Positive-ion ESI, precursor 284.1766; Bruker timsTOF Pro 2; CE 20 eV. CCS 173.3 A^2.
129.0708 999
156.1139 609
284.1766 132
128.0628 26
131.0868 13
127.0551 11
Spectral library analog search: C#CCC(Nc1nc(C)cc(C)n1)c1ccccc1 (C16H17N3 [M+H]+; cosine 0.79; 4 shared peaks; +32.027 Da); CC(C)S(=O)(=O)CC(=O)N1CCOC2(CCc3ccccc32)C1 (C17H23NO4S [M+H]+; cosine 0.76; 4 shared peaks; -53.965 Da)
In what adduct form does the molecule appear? [M+H]+
Neutral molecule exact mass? 283.1685
Formulas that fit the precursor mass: C17H21N3O (+3.0 ppm), C16H26ClNO (-3.4 ppm), C11H23F2N3O3 (-5.0 ppm); 14 CHNOPSFCl formulas within 10 ppm
Based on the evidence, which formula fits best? C17H21N3O
Main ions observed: 156.1139 C7H14N3O+, 129.0708 C10H9+
Structure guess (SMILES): c1(CN2C3CCC2c2ccccc23)noc(C(C)(C)C)n1
